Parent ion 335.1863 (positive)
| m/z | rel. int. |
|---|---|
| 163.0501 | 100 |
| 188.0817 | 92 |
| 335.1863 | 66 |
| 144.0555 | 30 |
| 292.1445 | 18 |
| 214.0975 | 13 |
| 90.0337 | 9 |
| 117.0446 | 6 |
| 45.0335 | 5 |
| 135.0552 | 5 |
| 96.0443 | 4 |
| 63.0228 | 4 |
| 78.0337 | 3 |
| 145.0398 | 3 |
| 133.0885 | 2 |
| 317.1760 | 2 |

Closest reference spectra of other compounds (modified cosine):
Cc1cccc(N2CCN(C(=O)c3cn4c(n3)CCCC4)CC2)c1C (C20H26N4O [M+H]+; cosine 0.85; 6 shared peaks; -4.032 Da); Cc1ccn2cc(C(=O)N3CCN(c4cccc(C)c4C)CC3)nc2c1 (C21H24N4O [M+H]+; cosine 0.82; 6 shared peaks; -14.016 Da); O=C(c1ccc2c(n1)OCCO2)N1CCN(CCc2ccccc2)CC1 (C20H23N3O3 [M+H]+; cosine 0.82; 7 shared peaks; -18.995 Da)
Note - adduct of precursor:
[M+H]+
Which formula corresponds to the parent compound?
C20H22N4O
Key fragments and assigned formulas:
292.1445 C18H18N3O+; 214.0975 C12H12N3O+; 188.0817 C10H10N3O+; 145.0398 C8H5N2O+; 144.0555 C8H6N3+; 117.0446 C7H5N2+; 96.0443 C5H6NO+; 78.0337 C5H4N+
Compound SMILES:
c1cccn2cc(C(=O)N3CCN(c4cc(C)ccc4C)CC3)nc12
Which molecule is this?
1-(2,5-DIMETHYLPHENYL)-4-{IMIDAZO[1,2-A]PYRIDINE-2-CARBONYL}PIPERAZINE
Instrument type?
Orbitrap ID-X, MSn scans merged into one pseudo-MS2
CE:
NCE 20/30/40/60 merged
